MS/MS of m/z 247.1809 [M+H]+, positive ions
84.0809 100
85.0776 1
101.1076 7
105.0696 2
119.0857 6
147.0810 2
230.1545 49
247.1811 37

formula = C15H22N2O
fragments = 230.1545 C15H20NO+, 119.0857 C9H11+, 101.1076 C5H13N2+, 84.0809 C5H10N+
neutral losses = H3N (ammonia) to 230.1545
diagnostic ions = 84.0809 = tetrahydropyridinium (piperidine type)
smiles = Cc1ccccc1CCC(=O)N1CCCC(N)C1
instrument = Bruker timsTOF Pro 2
collision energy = 20 eV
ccs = 154.5
